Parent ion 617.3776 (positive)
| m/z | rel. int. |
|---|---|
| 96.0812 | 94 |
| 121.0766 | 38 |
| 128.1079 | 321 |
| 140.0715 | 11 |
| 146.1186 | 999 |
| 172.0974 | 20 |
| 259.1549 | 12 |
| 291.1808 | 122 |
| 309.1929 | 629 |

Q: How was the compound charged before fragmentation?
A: [2M+H]+
Q: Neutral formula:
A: C15H24N4O3
Q: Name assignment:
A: 4-hydroxy-4-(methoxymethyl)-N-(4,5,6,7-tetrahydro-1H-indazol-6-yl)piperidine-1-carboxamide
Q: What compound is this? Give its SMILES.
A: C1(O)(COC)CCN(C(=O)NC2CCc3cn[nH]c3C2)CC1
Q: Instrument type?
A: Bruker timsTOF Pro 2
Q: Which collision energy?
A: 40 eV
Q: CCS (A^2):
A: 238.8
